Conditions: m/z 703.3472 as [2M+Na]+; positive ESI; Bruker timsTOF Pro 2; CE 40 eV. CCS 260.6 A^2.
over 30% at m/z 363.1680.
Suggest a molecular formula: C20H24N2O3
Fragment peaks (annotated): 363.1680 C20H24N2NaO3+
